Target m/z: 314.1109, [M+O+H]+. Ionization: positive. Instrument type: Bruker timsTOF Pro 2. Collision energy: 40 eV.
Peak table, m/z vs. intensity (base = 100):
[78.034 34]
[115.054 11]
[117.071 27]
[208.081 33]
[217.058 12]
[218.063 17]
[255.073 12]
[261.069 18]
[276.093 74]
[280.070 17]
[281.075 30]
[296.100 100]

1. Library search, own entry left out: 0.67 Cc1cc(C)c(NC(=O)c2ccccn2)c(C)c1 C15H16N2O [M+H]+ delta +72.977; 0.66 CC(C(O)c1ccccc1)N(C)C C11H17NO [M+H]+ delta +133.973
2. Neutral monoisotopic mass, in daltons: 297.1089
3. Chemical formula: C14H14F3N3O
4. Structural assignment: CCc1nnc(CN2CCCc3c(F)c(F)cc(F)c32)o1
5. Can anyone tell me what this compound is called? 1-[(5-ethyl-1,3,4-oxadiazol-2-yl)methyl]-5,6,8-trifluoro-1,2,3,4-tetrahydroquinoline
